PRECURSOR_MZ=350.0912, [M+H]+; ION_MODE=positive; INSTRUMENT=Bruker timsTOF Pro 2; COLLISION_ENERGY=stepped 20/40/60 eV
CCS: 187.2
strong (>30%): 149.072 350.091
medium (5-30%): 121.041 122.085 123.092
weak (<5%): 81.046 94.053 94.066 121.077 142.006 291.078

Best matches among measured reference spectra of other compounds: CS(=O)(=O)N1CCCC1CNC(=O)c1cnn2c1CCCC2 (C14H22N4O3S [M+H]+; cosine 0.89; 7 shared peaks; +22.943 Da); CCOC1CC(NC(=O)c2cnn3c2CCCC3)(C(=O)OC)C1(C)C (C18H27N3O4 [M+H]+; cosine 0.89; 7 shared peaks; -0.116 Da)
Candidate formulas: C16H16ClN3O4 (+2.8 ppm), C14H12F5N3O2 (-3.0 ppm), C10H14F2N7O3P (-7.0 ppm); 101 CHNOPSFCl formulas within 10 ppm
Candidate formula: C16H16ClN3O4
Q: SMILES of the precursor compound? O=C(O)COc1ccc(NC(=O)c2cnn3c2CCCC3)cc1Cl
